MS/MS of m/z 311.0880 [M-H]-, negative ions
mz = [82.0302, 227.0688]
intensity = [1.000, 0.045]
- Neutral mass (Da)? 312.0946
- Formulas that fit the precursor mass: C14H15ClF2N4 (-0.2 ppm), C12H11F3N6O (+2.0 ppm), C8H16F4N2O6 (+2.7 ppm), C9H13ClN10O (-3.1 ppm); 57 CHNOPSFCl formulas within 10 ppm
- MolecularFormula: C12H11F3N6O
- Annotate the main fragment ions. 227.0688 C10H7N6O-, 82.0302 C4H4NO-
- how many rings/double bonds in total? 9
- Functional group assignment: pyrimidine; trifluoromethyl
- 2D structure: Cc1cc(NCc2nocc2C)n2nc(C(F)(F)F)nc2n1
- Instrument: Bruker timsTOF Pro 2
- Which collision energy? 40 eV
- Collision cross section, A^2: 165.2
